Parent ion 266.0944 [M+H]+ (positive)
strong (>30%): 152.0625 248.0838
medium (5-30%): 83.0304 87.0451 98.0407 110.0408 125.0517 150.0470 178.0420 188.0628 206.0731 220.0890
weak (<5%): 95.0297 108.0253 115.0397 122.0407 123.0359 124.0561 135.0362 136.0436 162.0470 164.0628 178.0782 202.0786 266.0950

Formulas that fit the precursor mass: C7H16ClN7S (-2.0 ppm), C12H12FN3O3 (+3.2 ppm), C9H17Cl2N5 (+3.9 ppm), C10H9F2N7 (-6.1 ppm), C9H16FN3O3S (-9.5 ppm); 24 CHNOPSFCl formulas within 10 ppm. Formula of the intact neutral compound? C12H12FN3O3. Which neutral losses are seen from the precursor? H2O (water) to 248.0838, CH2O2 (formic acid (or H2O + CO)) to 220.0890, C2H4O2 (acetic acid) to 206.0731. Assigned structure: c1(NC(=O)CCCC(=O)O)n[nH]c2cc(F)ccc12. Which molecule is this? 4-[(6-fluoro-1H-indazol-3-yl)carbamoyl]butanoic acid. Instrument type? Bruker timsTOF Pro 2. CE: stepped 20/40/60 eV. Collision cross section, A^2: 156.2.
